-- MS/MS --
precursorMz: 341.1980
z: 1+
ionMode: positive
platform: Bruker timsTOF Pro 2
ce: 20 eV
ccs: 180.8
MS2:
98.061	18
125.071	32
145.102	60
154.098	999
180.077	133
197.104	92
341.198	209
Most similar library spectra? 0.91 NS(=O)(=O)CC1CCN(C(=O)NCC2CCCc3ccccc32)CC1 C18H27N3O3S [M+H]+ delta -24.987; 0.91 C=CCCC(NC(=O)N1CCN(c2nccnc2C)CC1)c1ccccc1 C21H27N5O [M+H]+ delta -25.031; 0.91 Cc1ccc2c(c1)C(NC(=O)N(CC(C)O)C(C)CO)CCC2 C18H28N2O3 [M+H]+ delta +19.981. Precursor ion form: [M+H]+. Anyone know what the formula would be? C19H24N4O2. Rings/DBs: 10. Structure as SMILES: Cc1noc(C2CCN(C(=O)NC3CCc4ccccc4CC3)C2)n1. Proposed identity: 3-(3-methyl-1,2,4-oxadiazol-5-yl)-N-{6,7,8,9-tetrahydro-5H-benzo[7]annulen-7-yl}pyrrolidine-1-carboxamide.
